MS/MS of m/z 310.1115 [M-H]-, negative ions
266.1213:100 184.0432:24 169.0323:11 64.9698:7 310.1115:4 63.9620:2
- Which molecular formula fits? C15H21NO4S
- Losses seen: CO2 (carbon dioxide) to 266.1213
- Annotation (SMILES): Cc1ccc(C)c(S(=O)(=O)N2CCCC2CCC(=O)O)c1
- Which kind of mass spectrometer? Orbitrap ID-X
- Energy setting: 30% (normalized)
